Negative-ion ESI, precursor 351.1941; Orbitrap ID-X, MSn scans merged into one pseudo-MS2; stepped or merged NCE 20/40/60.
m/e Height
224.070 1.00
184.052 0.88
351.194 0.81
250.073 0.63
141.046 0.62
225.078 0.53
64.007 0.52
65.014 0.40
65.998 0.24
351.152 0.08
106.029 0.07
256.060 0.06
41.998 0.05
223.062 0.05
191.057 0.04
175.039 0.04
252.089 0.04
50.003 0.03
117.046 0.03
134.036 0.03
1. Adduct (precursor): [M-H]-
2. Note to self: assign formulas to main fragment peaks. 250.073 C13H8N5O-; 225.078 C12H9N4O-; 224.070 C12H8N4O-
3. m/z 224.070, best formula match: C12H8N4O-
4. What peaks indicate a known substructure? 41.998 = cyanate
5. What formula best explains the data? C19H24N6O
6. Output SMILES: CCN1CCN(Cc2nc3c(cnn3-c3ccccc3)c(=O)[nH]2)CC1C
